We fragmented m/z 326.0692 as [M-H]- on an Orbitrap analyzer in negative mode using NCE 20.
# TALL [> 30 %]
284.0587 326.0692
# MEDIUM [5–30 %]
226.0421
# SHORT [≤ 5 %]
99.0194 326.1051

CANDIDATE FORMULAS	C15H18FNO2S2 (+0.5 ppm), C11H14F4N3O2P (+1.5 ppm), C17H14ClN3O2 (-3.0 ppm), C14H14FNO7 (+3.2 ppm), C18H17NOS2 (+4.0 ppm); 36 CHNOPSFCl formulas within 5 ppm
FORMULA	C17H14ClN3O2
FRAGMENTS	284.0587 C15H11ClN3O-, 226.0421 C14H9ClN-, 99.0194 C3H3N2O2-
SMILES	CC(=O)NNC(=O)c1[nH]c2ccc(Cl)cc2c1-c1ccccc1
